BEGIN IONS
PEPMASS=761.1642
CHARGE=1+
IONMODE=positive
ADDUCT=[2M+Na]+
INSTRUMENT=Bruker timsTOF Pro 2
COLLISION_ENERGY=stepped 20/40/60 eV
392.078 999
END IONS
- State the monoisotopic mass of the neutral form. 369.0880
- Composition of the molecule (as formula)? C19H16ClN3O3
